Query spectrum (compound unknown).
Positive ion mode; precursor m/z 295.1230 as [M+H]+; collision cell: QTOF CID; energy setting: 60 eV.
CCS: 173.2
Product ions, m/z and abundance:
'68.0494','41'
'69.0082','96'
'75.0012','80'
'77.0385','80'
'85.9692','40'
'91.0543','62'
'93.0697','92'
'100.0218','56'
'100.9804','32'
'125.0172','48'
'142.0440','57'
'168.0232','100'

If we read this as [M+H]+, the neutral should be 295.1230 - 1.0073 = 294.1157 Da.
Against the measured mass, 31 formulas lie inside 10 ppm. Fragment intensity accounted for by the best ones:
C10H19FN4O3S -1.6 ppm, 87%
C13H18N4O2S +2.3 ppm, 100%
C11H23N2O3PS -3.3 ppm, 100%
Fragment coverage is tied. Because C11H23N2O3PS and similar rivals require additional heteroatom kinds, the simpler C13H18N4O2S is chosen (+2.3 ppm; RDBE 7).
Observed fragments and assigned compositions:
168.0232 C6H6N3OS+, loss of C7H13NO
93.0697 C7H9+, loss of C6H10N4O2S
91.0543 C7H7+, loss of C6H12N4O2S
77.0385 C6H5+, loss of C7H14N4O2S
69.0082 C2HN2O+, loss of C11H18N2OS
Here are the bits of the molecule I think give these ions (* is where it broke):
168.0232 *C(=O)Nc1nnc(C2CC2)s1
93.0697 *C1CC2CC(*)C1C2
91.0543 *C1CC2CC(*)C1C2
Spectrum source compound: O=C(Nc1nnc(C2CC2)s1)NC1CC2CC(O)C1C2, C13H18N4O2S.
